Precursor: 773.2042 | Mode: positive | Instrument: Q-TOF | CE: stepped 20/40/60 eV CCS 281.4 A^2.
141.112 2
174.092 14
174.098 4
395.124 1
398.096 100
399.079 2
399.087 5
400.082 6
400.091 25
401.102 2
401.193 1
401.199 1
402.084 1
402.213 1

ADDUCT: [2M+Na]+
FORMULA: C20H22ClNO2S
FRAGMENTS: 174.092 C11H12NO+
RDBE: 10
GROUPS: amide, alcohol, thioether, benzene ring, aryl chloride
SMILES: O=C(NC1CCC(O)CC1)c1ccc(CSc2ccc(Cl)cc2)cc1
